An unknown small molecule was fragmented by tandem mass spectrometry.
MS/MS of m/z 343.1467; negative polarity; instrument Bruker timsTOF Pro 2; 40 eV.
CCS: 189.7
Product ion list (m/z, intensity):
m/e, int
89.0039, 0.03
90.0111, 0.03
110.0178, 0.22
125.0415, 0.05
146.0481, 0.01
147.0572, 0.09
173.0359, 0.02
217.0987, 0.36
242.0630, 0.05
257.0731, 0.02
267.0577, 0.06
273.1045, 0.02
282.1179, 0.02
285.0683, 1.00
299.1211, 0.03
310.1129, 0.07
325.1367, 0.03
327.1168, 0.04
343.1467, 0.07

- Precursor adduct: [M-H]-
- Provide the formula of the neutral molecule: C19H21FN2O3
- SMILES: COc1cc(C(=O)Nc2cc(NC(=O)C(C)C)ccc2C)ccc1F
- Molecule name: 4-fluoro-3-methoxy-N-[2-methyl-5-(2-methylpropanamido)phenyl]benzamide
